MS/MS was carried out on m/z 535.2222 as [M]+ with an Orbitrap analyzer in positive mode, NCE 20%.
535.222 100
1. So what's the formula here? C33H31N2O5+
